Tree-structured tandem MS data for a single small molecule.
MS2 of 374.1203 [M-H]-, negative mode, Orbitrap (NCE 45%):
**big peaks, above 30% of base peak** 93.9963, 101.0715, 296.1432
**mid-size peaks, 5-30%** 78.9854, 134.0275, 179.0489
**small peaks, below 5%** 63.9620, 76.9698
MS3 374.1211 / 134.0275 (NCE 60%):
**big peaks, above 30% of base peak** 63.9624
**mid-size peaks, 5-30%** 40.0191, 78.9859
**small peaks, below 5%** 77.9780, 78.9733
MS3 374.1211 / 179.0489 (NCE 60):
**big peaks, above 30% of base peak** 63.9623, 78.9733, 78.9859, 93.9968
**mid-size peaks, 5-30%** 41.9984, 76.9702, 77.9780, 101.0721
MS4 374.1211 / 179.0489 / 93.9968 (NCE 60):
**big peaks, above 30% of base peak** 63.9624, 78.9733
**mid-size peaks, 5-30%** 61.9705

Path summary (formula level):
C15H24N3O4S2-, minus C11H16N2O2S gives C4H8NO2S-
C15H24N3O4S2-, minus C10H13NOS gives C5H11N2O3S-, minus C4H7NO gives CH4NO2S-
{"formula": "C15H25N3O4S2", "smiles": "CC(C)(NS(C)(=O)=O)C(=O)NCC(c1cccs1)N1CCOCC1"}
